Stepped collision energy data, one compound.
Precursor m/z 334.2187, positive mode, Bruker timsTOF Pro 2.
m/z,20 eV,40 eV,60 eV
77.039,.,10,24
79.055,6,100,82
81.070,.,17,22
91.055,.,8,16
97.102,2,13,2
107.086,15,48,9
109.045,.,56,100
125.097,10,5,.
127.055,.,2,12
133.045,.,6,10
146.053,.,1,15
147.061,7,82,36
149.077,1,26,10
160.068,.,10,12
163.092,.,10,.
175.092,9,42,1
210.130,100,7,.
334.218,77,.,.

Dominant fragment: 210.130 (C12H17FNO+) at low energy, 109.045 (C7H6F+) at high energy.
adduct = [M+H]+
formula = C20H28FNO2
smiles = O=C(CCC1CCCC1)NCC1(c2cccc(F)c2)CCOCC1
name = 3-cyclopentyl-N-{[4-(3-fluorophenyl)oxan-4-yl]methyl}propanamide
